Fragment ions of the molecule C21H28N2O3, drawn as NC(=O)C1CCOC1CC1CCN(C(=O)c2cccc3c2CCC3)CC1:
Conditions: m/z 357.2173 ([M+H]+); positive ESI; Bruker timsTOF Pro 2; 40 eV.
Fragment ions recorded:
145.065 1000; 117.070 227; 115.055 59
Ion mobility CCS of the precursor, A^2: 189.9
